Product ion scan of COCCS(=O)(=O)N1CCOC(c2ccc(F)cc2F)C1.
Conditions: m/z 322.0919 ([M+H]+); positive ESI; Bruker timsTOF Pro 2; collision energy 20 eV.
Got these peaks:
> 30 %	199.081
5–30 %	166.054 [C5H12NO3S+] / 168.062 [C9H8F2N+] / 182.078 [C10H10F2N+] / 226.104
≤ 5 %	123.011 [C3H7O3S+] / 141.052 [C8H7F2+] / 258.130 / 322.092 [C13H18F2NO4S+]
Ion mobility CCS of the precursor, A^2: 166.2
